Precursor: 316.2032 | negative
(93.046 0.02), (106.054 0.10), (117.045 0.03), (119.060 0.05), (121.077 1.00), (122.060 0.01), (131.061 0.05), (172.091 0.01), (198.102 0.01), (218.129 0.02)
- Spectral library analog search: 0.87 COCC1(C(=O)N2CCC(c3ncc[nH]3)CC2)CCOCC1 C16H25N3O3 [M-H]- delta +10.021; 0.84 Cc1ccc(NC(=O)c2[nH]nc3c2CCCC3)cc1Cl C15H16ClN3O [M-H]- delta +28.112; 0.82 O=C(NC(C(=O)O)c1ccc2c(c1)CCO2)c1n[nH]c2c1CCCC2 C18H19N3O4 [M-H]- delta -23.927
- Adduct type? [M-H]-
- Determine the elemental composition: C18H27N3O2
- Peak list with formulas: 131.061 C8H7N2-; 121.077 C7H9N2-; 119.060 C7H7N2-; 117.045 C7H5N2-; 106.054 C6H6N2-
- What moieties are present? amide; pyridine; pyrrolidine
- Structure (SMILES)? CCc1cccnc1NC(=O)C1CCCN1C(=O)CC(C)(C)C
- Name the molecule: 1-(3,3-dimethylbutanoyl)-N-(3-ethylpyridin-2-yl)pyrrolidine-2-carboxamide
- Instrument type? Bruker timsTOF Pro 2
- CE: 60 eV
- CCS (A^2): 179.5
